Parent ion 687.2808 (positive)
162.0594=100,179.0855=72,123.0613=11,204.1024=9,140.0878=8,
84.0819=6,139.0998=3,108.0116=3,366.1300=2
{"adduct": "[2M+H]+", "formula": "C15H22FN3O3S", "precursor_ion": "C30H45F2N6O6S2+", "fragments": "84.0819 C5H10N+", "smiles": "C1CCC(NC(=O)NCCc2cccc(F)c2)CN1S(C)(=O)=O", "name": "1-[2-(3-fluorophenyl)ethyl]-3-(1-methanesulfonylpiperidin-3-yl)urea", "instrument": "Bruker timsTOF Pro 2", "collision_energy": "60 eV", "ccs": "244.8"}
